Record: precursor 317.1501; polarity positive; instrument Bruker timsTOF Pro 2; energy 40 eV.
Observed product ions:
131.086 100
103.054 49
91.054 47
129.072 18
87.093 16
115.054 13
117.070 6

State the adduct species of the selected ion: [M+H]+. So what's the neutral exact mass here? 316.1423. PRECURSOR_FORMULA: C17H21N2O4+. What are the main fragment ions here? 131.086 C10H11+; 117.070 C9H9+; 115.054 C9H7+; 103.054 C8H7+; 91.054 C7H7+; 87.093 C4H11N2+. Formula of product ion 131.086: C10H11+. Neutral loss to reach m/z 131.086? C7H10N2O4. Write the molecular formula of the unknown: C17H20N2O4. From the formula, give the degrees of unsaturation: 9. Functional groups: carboxylic acid; amide; benzene ring; piperazine. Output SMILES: O=C(O)C(=O)N1CCN(C(=O)C2(c3ccccc3)CCC2)CC1. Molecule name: 2-oxo-2-[4-(1-phenylcyclobutanecarbonyl)piperazin-1-yl]acetic acid.
